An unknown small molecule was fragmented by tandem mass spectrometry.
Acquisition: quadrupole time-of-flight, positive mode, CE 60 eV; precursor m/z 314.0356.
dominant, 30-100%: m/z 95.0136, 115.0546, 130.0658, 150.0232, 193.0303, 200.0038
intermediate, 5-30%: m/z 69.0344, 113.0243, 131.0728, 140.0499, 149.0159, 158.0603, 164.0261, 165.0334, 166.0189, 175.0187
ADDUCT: [M+H]+
FORMULA: C14H13Cl2NO3
SMILES: OC(=O)C1(C(=O)N2CCc3cc(Cl)cc(Cl)c3C2)CC1
